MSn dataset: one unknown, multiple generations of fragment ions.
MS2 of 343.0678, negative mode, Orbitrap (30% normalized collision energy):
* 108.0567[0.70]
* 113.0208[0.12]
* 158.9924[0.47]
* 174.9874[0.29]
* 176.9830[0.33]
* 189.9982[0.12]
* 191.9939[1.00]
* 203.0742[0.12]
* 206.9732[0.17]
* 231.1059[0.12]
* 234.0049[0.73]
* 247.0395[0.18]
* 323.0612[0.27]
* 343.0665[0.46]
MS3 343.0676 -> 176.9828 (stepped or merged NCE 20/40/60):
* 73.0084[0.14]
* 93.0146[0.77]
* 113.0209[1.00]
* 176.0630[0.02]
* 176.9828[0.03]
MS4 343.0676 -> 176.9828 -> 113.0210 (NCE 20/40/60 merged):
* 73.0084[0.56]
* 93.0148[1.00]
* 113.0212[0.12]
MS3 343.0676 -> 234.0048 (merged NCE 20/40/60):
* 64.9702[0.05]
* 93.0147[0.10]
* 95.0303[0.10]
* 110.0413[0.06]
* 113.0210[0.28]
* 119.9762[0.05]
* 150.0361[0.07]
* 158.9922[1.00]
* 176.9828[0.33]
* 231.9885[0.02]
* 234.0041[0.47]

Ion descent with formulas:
C13H13F2N4O3S- -(C7H10N4O)-> C6H3F2O2S- -(O2S)-> C6H3F2-
C13H13F2N4O3S- -(C5H7N3)-> C8H6F2NO3S-
PRECURSOR_TYPE: [M-H]-
What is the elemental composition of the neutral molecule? C13H14F2N4O3S
Putative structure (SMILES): O=S(=O)(NCC1CCC(c2ncn[nH]2)O1)c1ccc(F)cc1F
